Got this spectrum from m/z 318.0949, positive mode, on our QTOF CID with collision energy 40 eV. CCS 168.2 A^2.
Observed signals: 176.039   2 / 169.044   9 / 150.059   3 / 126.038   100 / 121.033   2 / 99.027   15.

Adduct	[M+H]+
Neutral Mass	317.0868
Precursor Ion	C12H20N3O3S2+
Fragments	169.044 C7H9N2OS+; 126.038 C6H8NS+; 99.027 C5H7S+
Formula	C12H19N3O3S2
Rdbe	5
Smiles	CCc1cnc(CNC(=O)N2CCCS(=O)(=O)CC2)s1
Name	N-[(5-ethyl-1,3-thiazol-2-yl)methyl]-1,1-dioxo-1lambda6,4-thiazepane-4-carboxamide
